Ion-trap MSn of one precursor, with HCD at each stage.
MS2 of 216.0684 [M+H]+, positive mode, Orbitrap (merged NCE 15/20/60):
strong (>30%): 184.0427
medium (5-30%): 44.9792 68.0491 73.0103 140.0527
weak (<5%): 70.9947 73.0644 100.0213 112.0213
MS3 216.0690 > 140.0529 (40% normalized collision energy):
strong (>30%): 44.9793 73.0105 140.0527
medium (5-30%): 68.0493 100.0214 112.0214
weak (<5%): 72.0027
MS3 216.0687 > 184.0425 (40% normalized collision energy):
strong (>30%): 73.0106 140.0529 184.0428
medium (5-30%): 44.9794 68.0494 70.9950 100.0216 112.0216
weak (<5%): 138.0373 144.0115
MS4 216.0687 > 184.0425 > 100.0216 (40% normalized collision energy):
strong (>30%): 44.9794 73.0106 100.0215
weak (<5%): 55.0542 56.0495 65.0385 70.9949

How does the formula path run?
C9H14NO3S+ -(C2H4O3)-> C7H10NS+
C9H14NO3S+ -(CH4O)-> C8H10NO2S+ -(C4H4O2)-> C4H6NS+
Formula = C9H13NO3S
Smiles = COC(C)(C)c1nc(C)c(C(=O)O)s1
